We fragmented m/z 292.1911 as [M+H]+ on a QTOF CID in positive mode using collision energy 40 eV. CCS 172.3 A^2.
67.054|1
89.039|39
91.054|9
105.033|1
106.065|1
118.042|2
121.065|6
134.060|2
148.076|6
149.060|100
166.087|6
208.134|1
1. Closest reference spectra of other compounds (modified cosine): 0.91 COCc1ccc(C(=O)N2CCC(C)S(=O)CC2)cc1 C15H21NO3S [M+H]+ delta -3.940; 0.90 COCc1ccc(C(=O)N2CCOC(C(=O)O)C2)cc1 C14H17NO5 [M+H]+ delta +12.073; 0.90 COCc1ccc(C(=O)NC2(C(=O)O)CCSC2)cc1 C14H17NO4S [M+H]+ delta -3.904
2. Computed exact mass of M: 291.1834
3. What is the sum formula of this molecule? C17H25NO3
4. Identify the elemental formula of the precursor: C17H26NO3+
5. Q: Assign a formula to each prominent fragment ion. 149.060 C9H9O2+; 91.054 C7H7+; 89.039 C7H5+
6. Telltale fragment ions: 91.054 = benzyl/tropylium
7. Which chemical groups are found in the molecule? amide, methoxy, benzene ring
8. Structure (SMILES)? COCc1ccc(C(=O)N(C(C)C)C2CCOCC2)cc1
